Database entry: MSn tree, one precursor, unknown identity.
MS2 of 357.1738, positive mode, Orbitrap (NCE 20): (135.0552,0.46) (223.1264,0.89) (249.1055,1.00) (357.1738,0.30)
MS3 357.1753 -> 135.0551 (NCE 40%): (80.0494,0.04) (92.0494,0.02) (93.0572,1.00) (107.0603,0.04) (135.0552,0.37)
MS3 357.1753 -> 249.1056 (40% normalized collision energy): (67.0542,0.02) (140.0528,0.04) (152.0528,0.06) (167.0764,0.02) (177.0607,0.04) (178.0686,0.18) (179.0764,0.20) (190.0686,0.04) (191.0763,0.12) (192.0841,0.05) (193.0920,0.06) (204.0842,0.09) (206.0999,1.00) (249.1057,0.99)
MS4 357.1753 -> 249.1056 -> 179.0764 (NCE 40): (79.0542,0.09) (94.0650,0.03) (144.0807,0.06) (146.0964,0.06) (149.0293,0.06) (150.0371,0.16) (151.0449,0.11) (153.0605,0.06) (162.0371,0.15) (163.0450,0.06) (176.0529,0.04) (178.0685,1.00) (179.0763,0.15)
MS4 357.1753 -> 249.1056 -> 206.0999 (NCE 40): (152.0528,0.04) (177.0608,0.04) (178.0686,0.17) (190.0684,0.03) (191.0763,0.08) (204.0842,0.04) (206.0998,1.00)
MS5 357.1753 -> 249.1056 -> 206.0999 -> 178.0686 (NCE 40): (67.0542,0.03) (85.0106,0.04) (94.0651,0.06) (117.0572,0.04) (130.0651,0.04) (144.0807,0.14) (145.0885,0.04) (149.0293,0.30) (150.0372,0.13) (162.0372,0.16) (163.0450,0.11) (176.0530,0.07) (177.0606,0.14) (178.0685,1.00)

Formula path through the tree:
C19H25N4OS+ -(C12H18N2S)-> C7H7N2O+
C19H25N4OS+ -(C6H8N2)-> C13H17N2OS+ -(C3H4NO)-> C10H13NS+
C19H25N4OS+ -(C6H8N2)-> C13H17N2OS+ -(CHNO)-> C12H16NS+ -(C2H4)-> C10H12NS+
ADDUCT: [M+H]+
FORMULA: C19H24N4OS
SMILES: O=C(NCc1ccncc1)N1CCC(c2nc3c(s2)CCCC3)CC1
